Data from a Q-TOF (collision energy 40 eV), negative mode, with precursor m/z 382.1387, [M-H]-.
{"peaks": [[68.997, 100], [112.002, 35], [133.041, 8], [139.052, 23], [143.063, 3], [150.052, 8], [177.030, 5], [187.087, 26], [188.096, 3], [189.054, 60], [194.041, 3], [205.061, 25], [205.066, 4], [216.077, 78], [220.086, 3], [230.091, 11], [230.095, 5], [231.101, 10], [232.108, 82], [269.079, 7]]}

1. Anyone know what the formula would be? C18H20F3N3O3
2. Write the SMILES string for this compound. CC(C)C(NC(=O)C(F)(F)F)C(=O)N(Cc1cccnc1)Cc1ccco1
